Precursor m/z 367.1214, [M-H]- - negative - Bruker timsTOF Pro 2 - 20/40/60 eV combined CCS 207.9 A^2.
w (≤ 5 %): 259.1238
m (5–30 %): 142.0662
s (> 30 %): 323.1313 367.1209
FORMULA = C21H21ClN2O2
PRECURSOR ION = C21H20ClN2O2-
SMILES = O=C(O)c1cccc(Cl)c1CN1CCC(c2c[nH]c3ccccc23)CC1
